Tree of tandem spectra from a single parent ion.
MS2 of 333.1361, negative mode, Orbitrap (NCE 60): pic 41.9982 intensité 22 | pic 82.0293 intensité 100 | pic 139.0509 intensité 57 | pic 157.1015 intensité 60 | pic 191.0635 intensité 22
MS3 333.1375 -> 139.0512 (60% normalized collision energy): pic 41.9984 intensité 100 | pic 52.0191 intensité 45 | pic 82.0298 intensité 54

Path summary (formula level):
C18H22ClN2O2- -(C12H15Cl)-> C6H7N2O2-
Q: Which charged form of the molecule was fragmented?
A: [M-H]-
Q: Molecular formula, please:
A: C18H23ClN2O2
Q: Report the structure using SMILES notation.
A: O=C1CCC(C(=O)NCC2(c3ccc(Cl)cc3)CCCCC2)N1
